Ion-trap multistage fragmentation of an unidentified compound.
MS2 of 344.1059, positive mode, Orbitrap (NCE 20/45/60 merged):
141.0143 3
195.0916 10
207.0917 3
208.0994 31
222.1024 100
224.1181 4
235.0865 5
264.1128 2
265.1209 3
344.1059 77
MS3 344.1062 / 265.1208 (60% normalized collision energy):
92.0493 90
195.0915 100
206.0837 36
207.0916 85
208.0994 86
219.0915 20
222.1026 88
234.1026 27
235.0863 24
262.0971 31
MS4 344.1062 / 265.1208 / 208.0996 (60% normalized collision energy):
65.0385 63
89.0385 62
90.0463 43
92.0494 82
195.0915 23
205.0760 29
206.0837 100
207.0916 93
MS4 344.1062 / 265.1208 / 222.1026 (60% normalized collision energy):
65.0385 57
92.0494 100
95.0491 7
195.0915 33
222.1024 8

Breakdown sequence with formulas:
C17H18N3O3S+, minus CH3O2S gives C16H15N3O+, minus C2H3NO gives C14H12N2+
C17H18N3O3S+, minus CH3O2S gives C16H15N3O+, minus C2H3O gives C14H12N3+
adduct	[M+H]+
formula	C17H17N3O3S
smiles	c1cc(-n2cnc3ccccc32)ccc1CNC(=O)CS(C)(=O)=O
